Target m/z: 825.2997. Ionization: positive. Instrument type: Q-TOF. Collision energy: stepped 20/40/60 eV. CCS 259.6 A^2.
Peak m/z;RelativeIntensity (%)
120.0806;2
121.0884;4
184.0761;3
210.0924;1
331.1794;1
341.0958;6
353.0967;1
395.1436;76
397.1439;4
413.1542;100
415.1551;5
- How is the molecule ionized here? [2M+H]+
- What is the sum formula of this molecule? C22H24N2O4S
- Report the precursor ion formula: C44H49N4O8S2+
- What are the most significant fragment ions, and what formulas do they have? 121.0884 C8H11N+
- Propose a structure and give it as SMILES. CN(C(=O)c1cccc(S(=O)(=O)N2CC3CC4CC3C2C4O)c1)c1ccccc1
